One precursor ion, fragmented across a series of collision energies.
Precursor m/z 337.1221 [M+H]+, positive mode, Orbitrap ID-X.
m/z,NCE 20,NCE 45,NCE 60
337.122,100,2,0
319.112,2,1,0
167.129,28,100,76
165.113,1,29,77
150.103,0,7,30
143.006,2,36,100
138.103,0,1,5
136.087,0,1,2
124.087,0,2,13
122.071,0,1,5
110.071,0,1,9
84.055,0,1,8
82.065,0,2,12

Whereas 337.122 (C16H19ClFN4O+) is the most intense fragment under gentle conditions, 143.006 (C7H5ClF+) prevails under harsh ones.
Q: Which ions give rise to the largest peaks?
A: 167.129 C8H15N4+; 165.113 C8H13N4+; 150.103 C8H12N3+; 143.006 C7H5ClF+; 124.087 C6H10N3+; 82.065 C5H8N+
Q: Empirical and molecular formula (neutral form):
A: C16H18ClFN4O
Q: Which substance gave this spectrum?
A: 2-(2-CHLORO-6-FLUOROPHENYL)-1-[4-(5-METHYL-4H-1,2,4-TRIAZOL-3-YL)PIPERIDIN-1-YL]ETHAN-1-ONE
Q: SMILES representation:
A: Cc1nc(C2CCN(C(=O)Cc3c(F)cccc3Cl)CC2)n[nH]1
